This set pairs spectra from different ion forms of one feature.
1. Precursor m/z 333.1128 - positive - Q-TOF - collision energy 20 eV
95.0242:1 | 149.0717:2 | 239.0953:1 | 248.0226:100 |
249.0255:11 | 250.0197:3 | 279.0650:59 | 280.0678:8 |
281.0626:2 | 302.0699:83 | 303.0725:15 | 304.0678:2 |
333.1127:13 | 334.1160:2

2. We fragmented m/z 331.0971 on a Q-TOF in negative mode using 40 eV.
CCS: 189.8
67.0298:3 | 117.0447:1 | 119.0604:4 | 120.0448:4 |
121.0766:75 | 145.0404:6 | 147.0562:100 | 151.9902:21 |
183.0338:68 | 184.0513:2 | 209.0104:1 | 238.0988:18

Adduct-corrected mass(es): 332.1055 from 333.1128 as [M+H]+, 332.1044 from 331.0971 as [M-H]-.
Q: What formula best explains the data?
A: C16H17ClN4O2
Q: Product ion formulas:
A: from the [M+H]+ precursor, 302.0699 C15H13ClN3O2+; 279.0650 C12H12ClN4O2+; 248.0226 C11H7ClN3O2+
Q: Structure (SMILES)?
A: c1nn(CC2CC2)cc1C(=O)Nc1ccc(Cl)c(C(=O)NC)c1
